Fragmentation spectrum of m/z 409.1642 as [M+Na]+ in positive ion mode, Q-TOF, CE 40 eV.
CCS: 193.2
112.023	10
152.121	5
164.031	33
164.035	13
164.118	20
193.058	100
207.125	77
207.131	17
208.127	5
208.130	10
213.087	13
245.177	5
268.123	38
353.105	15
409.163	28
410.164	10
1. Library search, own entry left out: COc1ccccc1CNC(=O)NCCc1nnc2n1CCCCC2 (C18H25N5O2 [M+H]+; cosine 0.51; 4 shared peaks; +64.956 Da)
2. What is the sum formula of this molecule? C20H23FN4O3
3. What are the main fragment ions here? 268.123 C14H16FN3Na+, 207.125 C10H15N4O+, 193.058 C7H10N2NaO3+, 164.118 C9H14N3+, 164.031 C6H7NNaO3+
4. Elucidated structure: CC1(C)CN(C(=O)CN2CCOCC2=O)C1c1nccn1-c1ccc(F)cc1
5. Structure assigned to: 4-(2-{2-[1-(4-fluorophenyl)-1H-imidazol-2-yl]-3,3-dimethylazetidin-1-yl}-2-oxoethyl)morpholin-3-one
